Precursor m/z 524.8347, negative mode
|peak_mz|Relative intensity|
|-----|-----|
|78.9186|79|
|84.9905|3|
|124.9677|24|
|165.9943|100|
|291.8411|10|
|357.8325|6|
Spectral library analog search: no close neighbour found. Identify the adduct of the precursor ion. [M-H]-. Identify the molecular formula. C13H6Br2F6N2O2S. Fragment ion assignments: 357.8325 C8HBr2F3NO2-; 291.8411 C7HBr2FNO-; 165.9943 C5H3F3NS-; 78.9186 Br-. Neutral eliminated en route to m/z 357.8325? C5H4F3NS. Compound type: Azoles / Thiazoles. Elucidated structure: Cc1nc(C(F)(F)F)c(C(=O)Nc2c(Br)cc(OC(F)(F)F)cc2Br)s1. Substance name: Thifluzamide. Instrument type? Orbitrap ID-X. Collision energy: NCE 30.
